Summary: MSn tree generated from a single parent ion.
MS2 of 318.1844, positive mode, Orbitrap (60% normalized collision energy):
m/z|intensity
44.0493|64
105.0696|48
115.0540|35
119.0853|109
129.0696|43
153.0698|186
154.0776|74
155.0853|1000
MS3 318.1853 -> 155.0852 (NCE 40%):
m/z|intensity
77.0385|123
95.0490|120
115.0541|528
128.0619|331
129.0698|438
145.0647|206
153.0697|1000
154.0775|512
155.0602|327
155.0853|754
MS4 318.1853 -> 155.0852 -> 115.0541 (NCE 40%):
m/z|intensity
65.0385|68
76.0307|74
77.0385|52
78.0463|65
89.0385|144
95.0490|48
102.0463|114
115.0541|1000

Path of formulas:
C22H24NO+ -(C10H13NO)-> C12H11+ -(C3H4)-> C9H7+
ADDUCT: [M+H]+
FORMULA: C22H23NO
SMILES: Cc1cccc(CCC(=O)NC(C)c2cccc3ccccc23)c1
